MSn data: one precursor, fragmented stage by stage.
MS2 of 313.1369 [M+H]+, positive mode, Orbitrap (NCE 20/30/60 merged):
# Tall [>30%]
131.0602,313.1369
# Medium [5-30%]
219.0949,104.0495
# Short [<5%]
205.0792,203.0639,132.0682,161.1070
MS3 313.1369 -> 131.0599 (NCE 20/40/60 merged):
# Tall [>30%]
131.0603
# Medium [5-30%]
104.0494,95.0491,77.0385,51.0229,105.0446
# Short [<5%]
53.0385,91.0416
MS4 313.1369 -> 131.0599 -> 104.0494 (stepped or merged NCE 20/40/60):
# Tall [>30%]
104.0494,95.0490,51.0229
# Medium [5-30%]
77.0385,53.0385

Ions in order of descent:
C18H21N2OS+ -(C10H14OS)-> C8H7N2+ -(CHN)-> C7H6N+
FORMULA	C18H20N2OS
SMILES	Cc1cccc(OCCCSCc2nc3ccccc3[nH]2)c1
